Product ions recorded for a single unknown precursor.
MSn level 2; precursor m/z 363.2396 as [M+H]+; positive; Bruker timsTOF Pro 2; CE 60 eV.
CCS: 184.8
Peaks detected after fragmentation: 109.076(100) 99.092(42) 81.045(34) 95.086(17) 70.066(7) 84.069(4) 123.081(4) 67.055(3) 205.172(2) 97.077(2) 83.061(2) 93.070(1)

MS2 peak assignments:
109.076 C6H9N2+; 99.092 C5H11N2+; 95.086 C7H11+; 81.045 C4H5N2+; 70.066 C4H8N+
Fragment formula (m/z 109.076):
C6H9N2+
What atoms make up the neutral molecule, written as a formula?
C19H30N4O3
Functional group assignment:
carboxylic acid, amide, tertiary amine, piperazine, imidazole
Any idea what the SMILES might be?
CCn1ccnc1CN1CCN(C(=O)C2(C(=O)O)CCCCCC2)CC1
